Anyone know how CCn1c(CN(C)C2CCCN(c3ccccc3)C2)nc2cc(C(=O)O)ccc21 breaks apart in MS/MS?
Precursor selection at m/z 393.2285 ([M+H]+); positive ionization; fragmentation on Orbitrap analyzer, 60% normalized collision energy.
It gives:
104.0492	10	C7H6N+
106.0648	2	C7H8N+
118.0649	4	C8H8N+
130.0650	3	C9H8N+
132.0806	27	C9H10N+
146.0963	3	C10H12N+
158.0963	25	C11H12N+
160.1120	100	C11H14N+
